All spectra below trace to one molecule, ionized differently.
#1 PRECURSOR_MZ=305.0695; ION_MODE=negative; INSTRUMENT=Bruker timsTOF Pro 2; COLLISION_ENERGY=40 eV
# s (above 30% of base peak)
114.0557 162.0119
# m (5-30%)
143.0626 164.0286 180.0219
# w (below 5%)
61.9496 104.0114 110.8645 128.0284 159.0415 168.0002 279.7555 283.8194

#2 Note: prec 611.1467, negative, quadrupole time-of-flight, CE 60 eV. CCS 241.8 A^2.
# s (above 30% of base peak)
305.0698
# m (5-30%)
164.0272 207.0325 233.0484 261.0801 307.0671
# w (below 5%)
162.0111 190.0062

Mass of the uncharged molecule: 306.0768 from 305.0695 as [M-H]-, 306.0770 from 611.1467 as [2M-H]-.
{"formula": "C15H15ClN2O3", "fragments": "from the [2M-H]- precursor, 305.0698 C15H14ClN2O3-; 261.0801 C14H14ClN2O-; 233.0484 C12H10ClN2O-; 207.0325 C10H8ClN2O-; 164.0272 C9H7ClN-", "smiles": "O=C(Cc1c[nH]c2ccc(Cl)cc12)NC1CC(C(=O)O)C1"}
